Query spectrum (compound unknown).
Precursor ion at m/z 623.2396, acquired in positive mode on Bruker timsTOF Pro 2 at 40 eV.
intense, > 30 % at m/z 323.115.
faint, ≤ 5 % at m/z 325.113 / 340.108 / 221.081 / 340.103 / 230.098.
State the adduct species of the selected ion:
[2M+Na]+
Which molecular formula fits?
C12H20N4O3S
Top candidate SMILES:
CCC1C(=O)NCCCN1S(=O)(=O)c1c(C)n[nH]c1C
